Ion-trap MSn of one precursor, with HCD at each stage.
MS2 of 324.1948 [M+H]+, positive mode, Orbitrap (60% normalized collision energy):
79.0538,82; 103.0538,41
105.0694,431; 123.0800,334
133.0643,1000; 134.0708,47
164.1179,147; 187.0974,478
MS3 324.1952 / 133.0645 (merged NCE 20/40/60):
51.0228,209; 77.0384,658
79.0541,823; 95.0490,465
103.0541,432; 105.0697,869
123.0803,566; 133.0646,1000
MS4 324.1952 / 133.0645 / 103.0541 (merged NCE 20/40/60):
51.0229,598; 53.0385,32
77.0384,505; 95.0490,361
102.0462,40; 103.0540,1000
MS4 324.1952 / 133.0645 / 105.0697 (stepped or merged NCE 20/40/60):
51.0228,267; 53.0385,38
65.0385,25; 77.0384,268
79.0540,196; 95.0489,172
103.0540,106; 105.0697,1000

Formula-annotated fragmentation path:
C21H26NO2+, minus C12H17NO gives C9H9O+, minus CH2O gives C8H7+
C21H26NO2+, minus C12H17NO gives C9H9O+, minus CO gives C8H9+
Which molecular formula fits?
C21H25NO2
Give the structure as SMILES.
O=C(NCC1(c2ccccc2)CCOCC1)c1cc(C)cc(C)c1
